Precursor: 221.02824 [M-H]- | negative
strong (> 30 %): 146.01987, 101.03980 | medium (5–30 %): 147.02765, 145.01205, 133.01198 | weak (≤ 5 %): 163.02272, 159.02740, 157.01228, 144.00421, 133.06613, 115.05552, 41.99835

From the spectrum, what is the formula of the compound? C11H10O3S. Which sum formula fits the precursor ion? C11H9O3S-. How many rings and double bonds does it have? 7. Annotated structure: COCc1c(C(=O)O)sc2ccccc12. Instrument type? Orbitrap ID-X. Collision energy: NCE 60%.
